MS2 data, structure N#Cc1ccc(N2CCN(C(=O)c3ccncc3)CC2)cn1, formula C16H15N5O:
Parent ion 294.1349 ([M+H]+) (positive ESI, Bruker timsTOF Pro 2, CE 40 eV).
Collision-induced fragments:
78.0351:37[C5H4N+] 79.0426:37[C5H5N+] 80.0507:74[C5H6N+] 93.0584:13 94.0664:48 106.0296:100[C6H4NO+] 119.0614:9[C7H7N2+] 121.0770:72[C7H9N2+] 130.0406:18[C7H4N3+] 135.0559:8[C7H7N2O+] 146.0724:9[C8H8N3+] 149.0718:48[C8H9N2O+] 158.0717:13[C9H8N3+] 187.0985:10[C10H11N4+] 266.1402:7[C15H16N5+] 294.1355:13[C16H16N5O+]
